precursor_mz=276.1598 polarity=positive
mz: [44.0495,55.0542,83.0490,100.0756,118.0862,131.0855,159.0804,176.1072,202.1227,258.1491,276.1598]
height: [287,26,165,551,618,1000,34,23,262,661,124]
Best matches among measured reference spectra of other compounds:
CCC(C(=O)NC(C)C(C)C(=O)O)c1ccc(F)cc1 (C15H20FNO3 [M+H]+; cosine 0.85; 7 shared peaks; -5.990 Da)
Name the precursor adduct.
[M+H]+
Which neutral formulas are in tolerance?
C9H21N7OS (-1.1 ppm), C16H21NO3 (+1.4 ppm), C14H23F2NS (+2.2 ppm), C13H22FNO4 (-2.8 ppm); 5 CHNOPSFCl formulas within 5 ppm
Chemical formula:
C16H21NO3
Interpreted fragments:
258.1491 C16H20NO2+, 131.0855 C10H11+, 118.0862 C5H12NO2+
Resolved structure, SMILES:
c1ccc2c(c1)CC(C(=O)NC(C)C(C)C(=O)O)CC2
Instrument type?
Orbitrap ID-X
Collision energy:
NCE 20
